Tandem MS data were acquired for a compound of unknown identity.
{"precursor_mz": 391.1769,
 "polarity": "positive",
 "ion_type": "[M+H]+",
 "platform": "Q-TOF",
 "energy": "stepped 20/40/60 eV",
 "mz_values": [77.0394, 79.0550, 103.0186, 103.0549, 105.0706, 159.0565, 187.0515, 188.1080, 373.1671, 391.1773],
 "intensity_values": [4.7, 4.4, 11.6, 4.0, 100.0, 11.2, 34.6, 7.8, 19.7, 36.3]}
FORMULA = C22H22N4O3
SMILES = Cc1ccc(CN2CCC(NC(=O)c3ccc(-c4nc(C)no4)cc3)C2=O)cc1
